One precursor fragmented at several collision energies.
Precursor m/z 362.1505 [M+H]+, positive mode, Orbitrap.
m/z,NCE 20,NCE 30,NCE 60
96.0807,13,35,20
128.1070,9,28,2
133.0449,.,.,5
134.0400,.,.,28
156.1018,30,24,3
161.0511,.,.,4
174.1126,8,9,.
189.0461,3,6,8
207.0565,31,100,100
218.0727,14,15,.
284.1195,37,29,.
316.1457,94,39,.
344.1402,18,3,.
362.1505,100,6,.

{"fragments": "344.1402 C18H19FN3O3+; 316.1457 C17H19FN3O2+; 284.1195 C16H15FN3O+; 218.0727 C11H9FN3O+; 156.1018 C8H14NO2+; 128.1070 C7H14NO+; 96.0807 C6H10N+", "formula": "C18H20FN3O4", "smiles": "COCC1(C(=O)O)CCN(C(=O)c2cc(-c3ccc(F)cc3)n[nH]2)CC1"}
